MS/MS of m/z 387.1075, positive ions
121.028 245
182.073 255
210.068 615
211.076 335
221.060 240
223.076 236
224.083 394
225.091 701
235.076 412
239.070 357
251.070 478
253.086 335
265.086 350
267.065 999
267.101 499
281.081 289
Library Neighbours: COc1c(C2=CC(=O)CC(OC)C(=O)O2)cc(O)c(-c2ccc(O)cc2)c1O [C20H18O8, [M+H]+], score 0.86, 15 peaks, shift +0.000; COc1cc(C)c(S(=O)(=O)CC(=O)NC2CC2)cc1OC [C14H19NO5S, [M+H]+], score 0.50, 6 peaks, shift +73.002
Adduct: [M+H]+
Candidate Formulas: C15H22Cl2F6 (-0.1 ppm), C20H18O8 (+0.1 ppm), C9H22F3N4O5PS (+0.4 ppm), C15H15N8O3P (-0.6 ppm); 87 CHNOPSFCl formulas within 5 ppm
Formula: C20H18O8
Rdbe: 12
Smiles: c1cc(O)ccc1-c1cc(OC)c(C2=CC(=O)OC2CC(=O)O)c(O)c1OC
Name: Terphenolide
Instrument: Orbitrap ID-X
Collision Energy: NCE 60%
